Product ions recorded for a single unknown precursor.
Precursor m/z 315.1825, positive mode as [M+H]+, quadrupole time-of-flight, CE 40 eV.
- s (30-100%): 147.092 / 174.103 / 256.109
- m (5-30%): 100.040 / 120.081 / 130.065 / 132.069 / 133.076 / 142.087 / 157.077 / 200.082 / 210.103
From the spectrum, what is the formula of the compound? C17H22N4O2
Suggested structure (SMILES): CCCNC(=O)CCC(=O)Nc1ccnn1-c1ccccc1C
